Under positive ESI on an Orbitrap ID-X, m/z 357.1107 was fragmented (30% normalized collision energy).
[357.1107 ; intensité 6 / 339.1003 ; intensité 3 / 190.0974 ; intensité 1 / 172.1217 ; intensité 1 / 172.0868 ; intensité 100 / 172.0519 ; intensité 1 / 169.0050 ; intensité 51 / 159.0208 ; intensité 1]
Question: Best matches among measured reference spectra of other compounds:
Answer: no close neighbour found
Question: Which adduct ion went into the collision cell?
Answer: [M+H]+
Question: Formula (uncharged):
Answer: C18H17ClN4O2
Question: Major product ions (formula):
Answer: 339.1003 C18H16ClN4O+; 172.0868 C10H10N3+; 169.0050 C8H6ClO2+
Question: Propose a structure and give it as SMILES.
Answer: COc1cc(Cl)cc(C(=O)NCCc2nc(-c3ccccc3)n[nH]2)c1
